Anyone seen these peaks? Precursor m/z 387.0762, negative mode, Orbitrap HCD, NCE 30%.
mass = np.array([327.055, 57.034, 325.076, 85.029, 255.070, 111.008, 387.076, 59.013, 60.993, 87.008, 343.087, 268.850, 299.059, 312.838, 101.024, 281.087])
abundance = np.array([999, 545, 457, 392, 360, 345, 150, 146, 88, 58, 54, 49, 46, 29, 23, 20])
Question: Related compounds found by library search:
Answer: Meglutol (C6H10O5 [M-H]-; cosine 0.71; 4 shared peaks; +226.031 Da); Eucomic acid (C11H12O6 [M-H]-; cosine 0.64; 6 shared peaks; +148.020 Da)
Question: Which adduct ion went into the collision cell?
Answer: [M-H]-
Question: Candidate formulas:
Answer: C19H13N6O2P (-0.7 ppm), C25H15ClF2 (+1.1 ppm), C18H22Cl2O5 (-2.5 ppm), C17H19ClF2N2O2S (+2.8 ppm), C15H21ClF3O4P (+4.3 ppm); 94 CHNOPSFCl formulas within 5 ppm
Question: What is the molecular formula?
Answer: C18H22Cl2O5
Question: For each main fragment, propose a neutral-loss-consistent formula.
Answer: 327.055 C16H17Cl2O3-, 325.076 C17H19Cl2O2-, 255.070 C14H17Cl2-, 111.008 C5H3O3-, 87.008 C3H3O3-, 85.029 C4H5O2-, 59.013 C2H3O2-, 57.034 C3H5O-
Question: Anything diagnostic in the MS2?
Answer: 59.013 = acetate or sugar cross-ring ion
Question: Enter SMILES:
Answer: O=C(O)CC1(O)CC(CCCCCCc2ccc(Cl)cc2Cl)OC1=O
